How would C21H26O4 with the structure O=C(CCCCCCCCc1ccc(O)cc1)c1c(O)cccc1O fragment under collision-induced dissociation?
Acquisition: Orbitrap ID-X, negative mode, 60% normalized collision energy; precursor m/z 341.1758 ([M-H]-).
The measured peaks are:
(41.003, 5)|(65.040, 8)|(67.019, 4)|(91.019, 8)|(106.042, 3)|(109.030, 100)|(135.009, 7)|(146.037, 5)|(229.160, 8)|(231.139, 21)|(249.150, 32)|(273.150, 4).
